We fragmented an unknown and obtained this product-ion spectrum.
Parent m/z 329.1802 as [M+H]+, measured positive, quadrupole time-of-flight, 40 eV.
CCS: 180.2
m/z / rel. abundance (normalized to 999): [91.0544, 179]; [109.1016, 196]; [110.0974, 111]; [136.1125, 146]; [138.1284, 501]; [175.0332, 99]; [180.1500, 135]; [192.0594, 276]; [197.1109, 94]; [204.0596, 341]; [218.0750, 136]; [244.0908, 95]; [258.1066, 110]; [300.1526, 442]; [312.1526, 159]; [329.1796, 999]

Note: [M+H]+ assumed; M = 329.1802 - 1.0073 = 328.1729 Da.
Of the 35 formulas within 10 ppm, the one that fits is C18H24N4S (+2.3 ppm, RDBE 9).
Interpretation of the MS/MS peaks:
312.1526 C18H22N3S+, loss of ammonia (H3N)
300.1526 C17H22N3S+, loss of CH3N
218.0750 C11H12N3S+, loss of C7H13N
204.0596 C10H10N3S+, loss of C8H15N
192.0594 C9H10N3S+, loss of C9H15N
138.1284 C9H16N+, loss of C9H9N3S
136.1125 C9H14N+, loss of C9H11N3S
109.1016 C8H13+, loss of C10H12N4S
91.0544 C7H7+, loss of C11H18N4S; benzyl/tropylium
Fragment-to-structure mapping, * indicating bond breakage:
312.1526 *CCC(C*)C1CCCN(c2nnc(Cc3ccccc3)s2)C1
192.0594 *N(*)c1nnc(Cc2ccccc2)s1
138.1284 *CCCC(C*)C1CCNC1
136.1125 *CCCC(C*)C1CCNC1
Candidate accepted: c1ccc(Cc2nnc(N3CCCC(C4CCNC4)C3)s2)cc1, C18H24N4S.
